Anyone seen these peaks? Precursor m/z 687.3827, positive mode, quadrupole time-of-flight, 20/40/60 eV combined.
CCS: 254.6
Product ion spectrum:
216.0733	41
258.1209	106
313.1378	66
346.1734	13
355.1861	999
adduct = [2M+Na]+
neutral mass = 332.1961
formula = C16H24N6O2
fragments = 355.1861 C16H24N6NaO2+
